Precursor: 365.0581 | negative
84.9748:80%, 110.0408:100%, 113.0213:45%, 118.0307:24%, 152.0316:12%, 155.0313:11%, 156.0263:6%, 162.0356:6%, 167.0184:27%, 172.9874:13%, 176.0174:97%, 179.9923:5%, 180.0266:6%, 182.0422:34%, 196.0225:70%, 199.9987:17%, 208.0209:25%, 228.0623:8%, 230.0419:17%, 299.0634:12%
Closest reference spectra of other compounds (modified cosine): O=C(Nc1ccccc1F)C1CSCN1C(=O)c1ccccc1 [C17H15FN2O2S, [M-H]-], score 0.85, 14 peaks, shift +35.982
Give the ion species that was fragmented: [M-H]-
Top-ranked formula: C17H13F3N2O2S
Label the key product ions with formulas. 176.0174 C9H6NOS-, 110.0408 C6H5FN-, 84.9748 C3HOS-
Number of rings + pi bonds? 11
Connectivity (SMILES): O=C(Nc1ccccc1F)C1CSCN1C(=O)c1ccc(F)c(F)c1
Instrument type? Bruker timsTOF Pro 2
Collision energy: 40 eV
CCS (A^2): 177.5
